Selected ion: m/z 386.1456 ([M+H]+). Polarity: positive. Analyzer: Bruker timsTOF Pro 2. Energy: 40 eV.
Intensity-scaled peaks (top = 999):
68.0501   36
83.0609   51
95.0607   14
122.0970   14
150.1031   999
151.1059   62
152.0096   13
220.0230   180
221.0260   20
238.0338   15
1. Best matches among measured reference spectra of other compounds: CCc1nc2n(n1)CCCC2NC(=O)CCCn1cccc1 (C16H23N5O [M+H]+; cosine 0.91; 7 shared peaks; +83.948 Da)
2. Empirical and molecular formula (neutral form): C19H20FN5OS
3. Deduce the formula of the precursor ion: C19H21FN5OS+
4. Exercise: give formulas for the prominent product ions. 220.0230 C11H7FNOS+; 150.1031 C8H12N3+; 68.0501 C4H6N+
5. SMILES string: c1(Cc2cccc(F)c2)nc(C(=O)NC2CCCn3nc(CC)nc32)cs1
